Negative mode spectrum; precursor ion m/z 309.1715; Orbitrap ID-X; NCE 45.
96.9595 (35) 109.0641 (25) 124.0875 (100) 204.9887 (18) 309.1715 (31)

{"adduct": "[M-H]-", "formula": "C18H22N4O", "smiles": "CCc1cc(NC(=O)C(C)c2cn(C)c3ccccc23)n(C)n1"}
